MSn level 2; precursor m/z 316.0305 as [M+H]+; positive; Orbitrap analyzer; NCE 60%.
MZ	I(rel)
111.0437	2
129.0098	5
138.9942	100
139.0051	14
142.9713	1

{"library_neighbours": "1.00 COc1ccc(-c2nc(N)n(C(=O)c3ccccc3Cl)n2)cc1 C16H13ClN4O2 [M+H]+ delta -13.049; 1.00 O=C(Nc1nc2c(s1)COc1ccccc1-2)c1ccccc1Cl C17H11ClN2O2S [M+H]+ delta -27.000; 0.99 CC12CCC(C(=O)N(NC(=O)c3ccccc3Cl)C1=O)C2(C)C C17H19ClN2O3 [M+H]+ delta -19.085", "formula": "C15H10ClN3OS", "precursor_ion": "C15H11ClN3OS+", "fragments": "138.9942 C7H4ClO+", "smiles": "O=C(Nc1nc(-c2ccccc2)ns1)c1ccccc1Cl"}
